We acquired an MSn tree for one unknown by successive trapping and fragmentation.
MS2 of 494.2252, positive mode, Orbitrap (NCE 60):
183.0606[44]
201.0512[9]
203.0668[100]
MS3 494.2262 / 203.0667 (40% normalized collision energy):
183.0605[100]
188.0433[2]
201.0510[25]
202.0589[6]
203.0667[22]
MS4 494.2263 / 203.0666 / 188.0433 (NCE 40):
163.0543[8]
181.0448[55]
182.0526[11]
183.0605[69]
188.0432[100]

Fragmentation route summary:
C28H30F2N3O3+, minus C15H21N3O3 gives C13H9F2+, minus CH3 gives C12H6F2+
{"adduct": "[M+H]+", "formula": "C28H29F2N3O3", "smiles": "c1cc(F)ccc1C(c1ccc(F)cc1)N1CCN(C(=O)NC(Cc2ccccc2)C(=O)OC)CC1"}
